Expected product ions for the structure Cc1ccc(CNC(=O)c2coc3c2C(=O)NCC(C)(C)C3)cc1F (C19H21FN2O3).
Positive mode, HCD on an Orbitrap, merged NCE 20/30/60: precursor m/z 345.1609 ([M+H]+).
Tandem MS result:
peak_mz = np.array([95.0491, 103.0541, 105.0698, 123.0604, 133.0648, 161.0597, 164.0343, 189.0547, 206.0814, 223.1082, 345.1610])
height = np.array([4, 11, 9, 87, 7, 12, 5, 3, 100, 6, 45])
